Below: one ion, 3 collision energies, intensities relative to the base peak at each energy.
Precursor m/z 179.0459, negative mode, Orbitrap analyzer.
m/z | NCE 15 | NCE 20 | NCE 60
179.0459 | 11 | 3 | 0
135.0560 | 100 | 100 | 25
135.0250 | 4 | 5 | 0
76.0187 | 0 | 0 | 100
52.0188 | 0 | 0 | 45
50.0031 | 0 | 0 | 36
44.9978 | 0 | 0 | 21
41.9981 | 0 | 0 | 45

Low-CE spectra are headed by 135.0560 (C7H7N2O-); high-CE spectra are headed by 76.0187 (C5H2N-).
Give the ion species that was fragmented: [M-H]-
List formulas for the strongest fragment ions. 135.0560 C7H7N2O-, 76.0187 C5H2N-, 44.9978 CHO2-, 41.9981 CNO-
Based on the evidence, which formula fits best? C8H8N2O3
Assigned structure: CNC(=O)c1ccc(C(=O)O)cn1
Which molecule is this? 6-(methylcarbamoyl)pyridine-3-carboxylic acid
